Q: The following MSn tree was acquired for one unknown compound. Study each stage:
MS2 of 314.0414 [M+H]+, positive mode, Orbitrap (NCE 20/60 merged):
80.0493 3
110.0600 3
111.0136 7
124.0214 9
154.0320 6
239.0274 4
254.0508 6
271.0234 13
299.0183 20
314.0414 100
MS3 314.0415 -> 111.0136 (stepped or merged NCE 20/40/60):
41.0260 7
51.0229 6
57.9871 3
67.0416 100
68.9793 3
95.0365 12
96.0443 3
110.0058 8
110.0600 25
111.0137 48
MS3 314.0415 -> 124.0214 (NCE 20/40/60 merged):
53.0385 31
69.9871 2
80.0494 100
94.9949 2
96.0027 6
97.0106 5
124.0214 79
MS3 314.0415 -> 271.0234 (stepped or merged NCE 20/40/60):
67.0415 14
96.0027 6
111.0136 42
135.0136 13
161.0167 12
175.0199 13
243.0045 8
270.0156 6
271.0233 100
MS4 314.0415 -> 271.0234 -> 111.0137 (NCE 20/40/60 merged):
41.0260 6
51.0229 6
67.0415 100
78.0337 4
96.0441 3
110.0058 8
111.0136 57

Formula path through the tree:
C15H12N3OS2+ -(C9H6N2OS)-> C6H6NS+
- Empirical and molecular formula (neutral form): C15H11N3OS2
- Likely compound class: Organoheterocyclic compounds / Benzothiazoles
- Molecular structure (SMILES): COc1ccc2nc(Nc3nc4ccccc4s3)sc2c1
